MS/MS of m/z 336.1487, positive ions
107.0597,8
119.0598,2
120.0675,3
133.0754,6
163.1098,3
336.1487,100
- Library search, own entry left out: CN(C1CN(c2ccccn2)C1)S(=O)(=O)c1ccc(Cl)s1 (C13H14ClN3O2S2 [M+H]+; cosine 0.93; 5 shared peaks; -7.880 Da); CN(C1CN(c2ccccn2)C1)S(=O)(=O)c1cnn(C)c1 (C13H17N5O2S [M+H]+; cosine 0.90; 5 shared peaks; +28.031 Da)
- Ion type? [M+H]+
- Which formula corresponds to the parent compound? C15H21N5O2S
- Ion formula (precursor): C15H22N5O2S+
- What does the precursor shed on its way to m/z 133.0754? C7H13N3O2S
- Tentative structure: Cc1nn(C)c(C)c1S(=O)(=O)N(C)C1CN(c2ccccn2)C1
- Instrument: Orbitrap ID-X
- Which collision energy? 20% (normalized)
